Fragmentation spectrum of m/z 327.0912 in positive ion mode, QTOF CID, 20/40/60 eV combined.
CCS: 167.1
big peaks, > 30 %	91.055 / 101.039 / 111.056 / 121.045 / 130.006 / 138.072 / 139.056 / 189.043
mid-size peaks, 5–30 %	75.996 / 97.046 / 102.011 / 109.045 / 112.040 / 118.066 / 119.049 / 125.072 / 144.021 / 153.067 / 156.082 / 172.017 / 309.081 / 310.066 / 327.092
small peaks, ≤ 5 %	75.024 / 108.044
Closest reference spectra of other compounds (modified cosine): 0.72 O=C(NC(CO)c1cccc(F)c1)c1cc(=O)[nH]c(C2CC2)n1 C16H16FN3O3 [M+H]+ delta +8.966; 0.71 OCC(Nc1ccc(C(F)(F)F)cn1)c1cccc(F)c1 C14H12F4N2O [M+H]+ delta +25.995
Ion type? [M+H]+
Possible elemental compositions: C17H20Cl2O2 (-0.3 ppm), C16H14N4O2S (+0.5 ppm), C15H16ClFN2O3 (+1.8 ppm), C14H19N2O3PS (-4.5 ppm), C8H13ClF2N8O2 (+6.5 ppm); 79 CHNOPSFCl formulas within 10 ppm
Formula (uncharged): C15H16ClFN2O3
Main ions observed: 189.043 C7H10ClN2O2+, 156.082 C8H11FNO+, 139.056 C8H8FO+, 138.072 C8H9FN+, 121.045 C8H6F+, 101.039 C8H5+, 91.055 C7H7+, 75.996 C2H3ClN+
Which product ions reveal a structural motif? 109.045 = fluorobenzyl, 91.055 = benzyl/tropylium
Calculate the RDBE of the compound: 8
Canonical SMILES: C(Cc1c(C)noc1Cl)C(=O)NC(CO)c1cccc(F)c1
